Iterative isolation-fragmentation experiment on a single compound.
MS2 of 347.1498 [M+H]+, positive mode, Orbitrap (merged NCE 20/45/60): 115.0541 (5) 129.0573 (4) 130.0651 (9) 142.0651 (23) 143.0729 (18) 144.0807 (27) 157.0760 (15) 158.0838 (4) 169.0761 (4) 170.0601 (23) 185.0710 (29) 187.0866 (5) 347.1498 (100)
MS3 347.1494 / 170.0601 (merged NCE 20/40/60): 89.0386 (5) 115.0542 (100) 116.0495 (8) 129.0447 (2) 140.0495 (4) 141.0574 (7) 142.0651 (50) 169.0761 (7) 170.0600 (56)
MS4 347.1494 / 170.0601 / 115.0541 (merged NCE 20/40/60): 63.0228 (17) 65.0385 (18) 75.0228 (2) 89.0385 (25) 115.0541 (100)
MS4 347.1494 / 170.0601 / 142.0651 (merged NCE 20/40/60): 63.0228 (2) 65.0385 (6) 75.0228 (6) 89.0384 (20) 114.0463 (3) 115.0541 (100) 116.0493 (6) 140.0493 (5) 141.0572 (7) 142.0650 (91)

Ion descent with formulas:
C20H19N4O2+, minus C9H11N3O gives C11H8NO+, minus C2HNO gives C9H7+
C20H19N4O2+, minus C9H11N3O gives C11H8NO+, minus CO gives C10H8N+
FORMULA: C20H18N4O2
SMILES: CC(=O)Nc1ccc(C=NNC(=O)c2cc3ccccc3nc2C)cc1
